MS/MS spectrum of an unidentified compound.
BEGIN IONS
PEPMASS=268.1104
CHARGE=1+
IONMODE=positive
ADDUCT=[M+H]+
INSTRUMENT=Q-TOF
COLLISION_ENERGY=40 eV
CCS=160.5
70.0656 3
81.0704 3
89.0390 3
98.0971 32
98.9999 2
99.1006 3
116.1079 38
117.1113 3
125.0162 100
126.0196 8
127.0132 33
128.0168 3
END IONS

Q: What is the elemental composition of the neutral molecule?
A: C14H18ClNO2
Q: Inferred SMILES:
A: O=C(Cc1ccc(Cl)cc1)N1CCCC(CO)C1
Q: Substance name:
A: 2-(4-chlorophenyl)-1-[3-(hydroxymethyl)piperidin-1-yl]ethan-1-one
